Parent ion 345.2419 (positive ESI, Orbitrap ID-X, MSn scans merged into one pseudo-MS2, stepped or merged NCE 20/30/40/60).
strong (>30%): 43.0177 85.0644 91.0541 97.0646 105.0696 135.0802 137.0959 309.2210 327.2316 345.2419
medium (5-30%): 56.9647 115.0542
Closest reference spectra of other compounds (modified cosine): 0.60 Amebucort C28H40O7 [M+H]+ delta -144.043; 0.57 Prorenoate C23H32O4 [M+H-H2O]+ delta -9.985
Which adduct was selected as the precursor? [M+H]+
From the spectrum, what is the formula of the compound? C22H32O3
Give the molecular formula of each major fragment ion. 327.2316 C22H31O2+, 137.0959 C9H13O+, 135.0802 C9H11O+, 97.0646 C6H9O+, 43.0177 C2H3O+
How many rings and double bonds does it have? 7
Which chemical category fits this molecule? Pregnane steroids
Which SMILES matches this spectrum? CC(=O)C1CCC2C3CC(C)C4=CC(=O)CCC4(C)C3C(O)CC12C
Library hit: medrysone
